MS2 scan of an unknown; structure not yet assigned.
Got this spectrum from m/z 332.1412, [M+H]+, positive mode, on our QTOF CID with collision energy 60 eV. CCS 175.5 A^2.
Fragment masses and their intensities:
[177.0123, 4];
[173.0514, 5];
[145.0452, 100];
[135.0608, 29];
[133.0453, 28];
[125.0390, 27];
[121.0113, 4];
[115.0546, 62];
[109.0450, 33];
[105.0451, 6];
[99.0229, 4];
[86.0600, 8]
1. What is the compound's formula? C17H18FN3O3
2. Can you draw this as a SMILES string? Cc1nnc(C2CN(C(=O)C3CC3c3ccc(F)cc3)CCO2)o1
3. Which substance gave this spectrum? 4-[2-(4-fluorophenyl)cyclopropanecarbonyl]-2-(5-methyl-1,3,4-oxadiazol-2-yl)morpholine
